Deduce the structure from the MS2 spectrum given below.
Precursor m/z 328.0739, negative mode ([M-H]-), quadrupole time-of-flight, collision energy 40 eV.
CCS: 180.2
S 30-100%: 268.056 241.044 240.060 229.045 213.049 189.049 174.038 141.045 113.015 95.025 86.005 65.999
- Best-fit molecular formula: C14H14F3N3OS
- Structure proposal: Cc1csc(-c2cccc(NCC(=O)NCC(F)(F)F)c2)n1
